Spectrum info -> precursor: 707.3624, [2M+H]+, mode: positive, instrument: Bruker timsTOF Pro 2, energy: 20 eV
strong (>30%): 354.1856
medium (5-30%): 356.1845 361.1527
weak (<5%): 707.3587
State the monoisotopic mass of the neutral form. 353.1773. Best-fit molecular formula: C17H27N3O3S. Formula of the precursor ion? C34H55N6O6S2+. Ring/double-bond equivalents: 6.
